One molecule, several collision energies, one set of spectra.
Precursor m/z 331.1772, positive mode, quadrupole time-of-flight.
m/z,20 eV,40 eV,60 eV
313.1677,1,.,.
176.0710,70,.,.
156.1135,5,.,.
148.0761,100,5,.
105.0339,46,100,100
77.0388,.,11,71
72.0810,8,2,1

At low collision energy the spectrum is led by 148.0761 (C9H10NO+); at high energy, 105.0339 (C7H5O+) takes over.
ADDUCT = [M+H]+
FRAGMENTS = 176.0710 C10H10NO2+; 148.0761 C9H10NO+; 105.0339 C7H5O+; 77.0388 C6H5+
FORMULA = C17H22N4O3
SMILES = Cc1noc(C(NC(=O)C(C)NC(=O)c2ccccc2)C(C)C)n1
